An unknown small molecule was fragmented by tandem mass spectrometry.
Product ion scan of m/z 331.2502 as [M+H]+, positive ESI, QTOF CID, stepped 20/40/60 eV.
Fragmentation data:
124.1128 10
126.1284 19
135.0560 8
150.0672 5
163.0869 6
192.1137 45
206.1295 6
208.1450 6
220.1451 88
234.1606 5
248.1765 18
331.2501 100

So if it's [M+H]+, the molecule itself is 331.2502 - 1.0073 = 330.2429 Da.
10 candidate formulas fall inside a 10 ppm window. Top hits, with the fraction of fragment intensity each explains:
C16H31FN4O2 -0.5 ppm, 14%
C17H35N2O2P -2.1 ppm, 14%
C19H30N4O +2.9 ppm, 100%
C12H27FN10 +7.6 ppm, 19%
m/z 135.0560: C7H7N2O+ (C19H30N4O); unassigned (C12H27FN10).
Selected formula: C19H30N4O (error +2.9 ppm, RDBE 7).
Annotated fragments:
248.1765 C14H22N3O+, loss of C5H9N
220.1451 C12H18N3O+, loss of C7H13N
206.1295 C11H16N3O+, loss of C8H15N
192.1137 C10H14N3O+, loss of C9H17N
135.0560 C7H7N2O+, loss of C12H24N2
126.1284 C8H16N+, loss of C11H15N3O
124.1128 C8H14N+, loss of C11H17N3O
Structure: CCCNC(=O)c1ccc(N2CCCN(C3CCCC3)CC2)nc1 (C19H30N4O).
